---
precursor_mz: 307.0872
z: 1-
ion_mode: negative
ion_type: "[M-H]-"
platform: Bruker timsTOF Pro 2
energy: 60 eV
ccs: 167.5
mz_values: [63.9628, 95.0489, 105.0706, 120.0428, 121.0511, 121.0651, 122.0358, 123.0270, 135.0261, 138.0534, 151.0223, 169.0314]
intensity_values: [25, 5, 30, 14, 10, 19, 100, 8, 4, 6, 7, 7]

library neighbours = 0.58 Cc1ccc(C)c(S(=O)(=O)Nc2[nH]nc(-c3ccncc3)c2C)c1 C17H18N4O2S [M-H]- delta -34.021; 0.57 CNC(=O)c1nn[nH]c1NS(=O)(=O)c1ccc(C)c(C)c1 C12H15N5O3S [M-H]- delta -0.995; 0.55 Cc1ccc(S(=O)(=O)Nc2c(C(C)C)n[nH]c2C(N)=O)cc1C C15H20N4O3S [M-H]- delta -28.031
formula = C13H16N4O3S
smiles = Cc1ccc(C)c(S(=O)(=O)Nc2n[nH]c(C)c2C(N)=O)c1
